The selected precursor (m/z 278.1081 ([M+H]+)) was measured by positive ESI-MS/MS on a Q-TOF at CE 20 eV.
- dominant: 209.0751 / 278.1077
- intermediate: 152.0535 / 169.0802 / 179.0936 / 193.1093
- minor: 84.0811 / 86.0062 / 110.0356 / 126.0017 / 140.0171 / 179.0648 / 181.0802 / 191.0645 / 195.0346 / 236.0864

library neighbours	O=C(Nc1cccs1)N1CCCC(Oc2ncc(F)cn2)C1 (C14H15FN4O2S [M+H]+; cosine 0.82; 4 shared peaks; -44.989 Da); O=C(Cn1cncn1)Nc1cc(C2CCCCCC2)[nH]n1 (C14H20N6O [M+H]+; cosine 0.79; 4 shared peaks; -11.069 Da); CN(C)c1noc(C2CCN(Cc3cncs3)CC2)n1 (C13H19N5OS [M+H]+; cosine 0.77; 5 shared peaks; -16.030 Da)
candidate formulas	C10H20N3O2PS (-2.0 ppm), C6H14F3N5O4 (+3.7 ppm), C12H15N5OS (+3.9 ppm), C16H17ClFN (-9.1 ppm), C14H16ClN3O (+9.5 ppm); 26 CHNOPSFCl formulas within 10 ppm
formula	C12H15N5OS
groups	amide, piperidine, thiazole
smiles	O=C(Cn1cncn1)N1CCCCC1c1nccs1
name	1-[2-(1,3-thiazol-2-yl)piperidin-1-yl]-2-(1H-1,2,4-triazol-1-yl)ethan-1-one
